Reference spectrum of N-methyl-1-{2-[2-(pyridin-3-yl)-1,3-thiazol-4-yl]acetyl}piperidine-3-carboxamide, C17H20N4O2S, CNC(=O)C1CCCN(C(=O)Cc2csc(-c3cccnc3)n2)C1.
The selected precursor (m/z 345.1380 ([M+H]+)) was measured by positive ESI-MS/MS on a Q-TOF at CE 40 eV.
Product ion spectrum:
S (> 30 %): 112.077 [C6H10NO+],143.119 [C7H15N2O+],175.033 [C9H7N2S+],203.028 [C10H7N2OS+]
M (5–30 %): 84.082 [C5H10N+],111.093 [C6H11N2+],112.097,114.092 [C6H12NO+],125.108 [C7H13N2+]
W (≤ 5 %): 70.997,100.076 [C5H10NO+],105.046 [C6H5N2+],202.044 [C10H8N3S+]
CCS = 179.0
